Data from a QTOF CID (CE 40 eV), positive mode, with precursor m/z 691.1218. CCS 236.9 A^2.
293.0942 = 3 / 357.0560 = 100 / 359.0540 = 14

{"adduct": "[2M+Na]+", "formula": "C12H18N2O5S2"}
